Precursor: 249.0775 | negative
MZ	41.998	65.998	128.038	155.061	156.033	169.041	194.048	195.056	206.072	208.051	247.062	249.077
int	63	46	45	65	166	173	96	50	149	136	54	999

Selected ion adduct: [M-H]-. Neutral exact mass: 250.0855. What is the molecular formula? C14H10N4O. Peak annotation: 208.051 C12H6N3O-; 206.072 C13H8N3-; 195.056 C12H7N2O-; 194.048 C12H6N2O-; 41.998 CNO-. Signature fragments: 41.998 = cyanate. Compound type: Bipyridines and oligopyridines. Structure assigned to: Olprinone. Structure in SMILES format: Cc1[nH]c(=O)c(C#N)cc1-c1ccc2nccn2c1. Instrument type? Orbitrap ID-X, MSn scans merged into one pseudo-MS2. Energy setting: NCE 20/40/45/60 merged.
